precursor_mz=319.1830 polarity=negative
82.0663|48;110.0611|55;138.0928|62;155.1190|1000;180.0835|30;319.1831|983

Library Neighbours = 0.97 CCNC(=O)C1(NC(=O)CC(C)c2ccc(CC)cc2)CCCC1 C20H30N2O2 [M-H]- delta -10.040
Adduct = [M-H]-
Neutral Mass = 320.1900
Formula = C18H25FN2O2
Smiles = C(C)NC(=O)C1(NC(=O)CC(C)c2cccc(F)c2)CCCC1
Instrument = Bruker timsTOF Pro 2
Collision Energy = stepped 20/40/60 eV
Ccs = 180.4
